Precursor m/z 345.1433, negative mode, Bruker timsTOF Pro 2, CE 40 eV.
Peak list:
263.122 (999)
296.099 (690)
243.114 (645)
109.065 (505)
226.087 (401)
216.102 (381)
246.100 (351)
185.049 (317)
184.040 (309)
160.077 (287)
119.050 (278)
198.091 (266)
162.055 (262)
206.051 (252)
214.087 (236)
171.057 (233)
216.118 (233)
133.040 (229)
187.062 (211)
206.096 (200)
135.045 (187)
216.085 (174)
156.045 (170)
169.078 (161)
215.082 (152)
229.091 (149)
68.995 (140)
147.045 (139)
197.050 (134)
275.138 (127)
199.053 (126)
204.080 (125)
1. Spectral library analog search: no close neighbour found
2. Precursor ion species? [M-H]-
3. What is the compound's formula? C16H21F3N2O3
4. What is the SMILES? CCCc1occc1C(=O)N1CC(NC(C)=O)CCC1C(F)(F)F
